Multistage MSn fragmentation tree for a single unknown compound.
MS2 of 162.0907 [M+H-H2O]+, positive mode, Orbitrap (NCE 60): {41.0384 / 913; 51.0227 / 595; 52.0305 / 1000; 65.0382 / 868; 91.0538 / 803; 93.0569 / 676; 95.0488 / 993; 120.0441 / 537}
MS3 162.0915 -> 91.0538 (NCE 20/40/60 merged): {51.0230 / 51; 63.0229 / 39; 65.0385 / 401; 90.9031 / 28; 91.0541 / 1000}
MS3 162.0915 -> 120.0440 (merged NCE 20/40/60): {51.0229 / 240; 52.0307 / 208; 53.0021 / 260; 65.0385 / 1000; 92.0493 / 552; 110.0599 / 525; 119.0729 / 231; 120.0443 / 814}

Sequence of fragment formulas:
C10H12NO+ -(C3H5NO)-> C7H7+
C10H12NO+ -(C3H6)-> C7H6NO+
Question: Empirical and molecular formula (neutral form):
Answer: C10H13NO2
Question: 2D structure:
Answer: Cc1c(C(=O)O)cc(C)n1C1CC1
